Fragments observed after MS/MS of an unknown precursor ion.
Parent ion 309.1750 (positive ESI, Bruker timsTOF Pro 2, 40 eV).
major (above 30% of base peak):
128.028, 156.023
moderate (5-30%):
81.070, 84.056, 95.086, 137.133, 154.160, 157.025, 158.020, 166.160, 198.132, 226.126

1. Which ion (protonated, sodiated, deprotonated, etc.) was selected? [M+H]+
2. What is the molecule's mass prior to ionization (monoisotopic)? 308.1671
3. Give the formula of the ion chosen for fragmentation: C15H25N4OS+
4. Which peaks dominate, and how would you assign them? 226.126 C12H20NOS+; 156.023 C5H6N3OS+; 128.028 C4H6N3S+
5. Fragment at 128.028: C4H6N3S+
6. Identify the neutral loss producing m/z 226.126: C3H5N3
7. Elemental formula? C15H24N4OS
8. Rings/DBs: 6
9. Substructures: amide; thioether; pyrrolidine
10. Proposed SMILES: n1cn(C)c(SCC(=O)N2CC3(C)CC2CC(C)(C)C3)n1
